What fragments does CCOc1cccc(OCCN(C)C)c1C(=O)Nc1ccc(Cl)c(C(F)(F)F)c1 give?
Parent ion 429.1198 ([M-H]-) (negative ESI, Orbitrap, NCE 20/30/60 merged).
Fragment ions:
- Strong, > 30 %: 108.0213 137.0605 [C8H9O2-] 429.1181 [C20H21ClF3N2O3-]
- Medium, 5–30 %: 109.0291 135.0086 180.1026 [C10H14NO2-] 193.9985 [C7H4ClF3N-] 219.9775 [C8H2ClF3NO-] 358.0447 401.0869 [C18H17ClF3N2O3-]
- Weak, ≤ 5 %: 329.0059 330.0135
